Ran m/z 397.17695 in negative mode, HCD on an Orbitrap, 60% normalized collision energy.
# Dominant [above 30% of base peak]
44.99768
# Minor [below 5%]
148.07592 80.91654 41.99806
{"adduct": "[M+HCOO]-", "neutral_mass": "352.1787", "candidate_formulas": "C21H24N2O3 (+0.2 ppm), C19H26F2N2S (+0.8 ppm), C14H24N8OS (-1.8 ppm), C14H21FN8O2 (+4.5 ppm); 22 CHNOPSFCl formulas within 5 ppm", "formula": "C21H24N2O3", "smiles": "COc1ccc(N2CC(CNC(=O)c3ccc(C)c(C)c3)CC2=O)cc1"}
